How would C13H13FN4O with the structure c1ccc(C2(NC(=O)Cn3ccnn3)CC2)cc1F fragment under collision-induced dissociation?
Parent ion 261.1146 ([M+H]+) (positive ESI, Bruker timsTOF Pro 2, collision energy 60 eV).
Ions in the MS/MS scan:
strong (>30%): 83.029 109.045 [C7H6F+] 115.055 [C9H7+] 133.045 [C9H6F+]
medium (5-30%): 75.023 [C6H3+] 77.039 [C6H5+] 89.038 [C7H5+] 95.029 [C6H4F+] 101.039 [C8H5+] 103.054 [C8H7+] 107.030 [C7H4F+] 108.038 [C7H5F+] 121.045 [C8H6F+] 122.040 [C7H5FN+] 127.055 135.048 [C8H6FN+] 135.062 [C9H8F+] 146.053 148.055 [C9H7FN+] 162.071 [C10H9FN+]
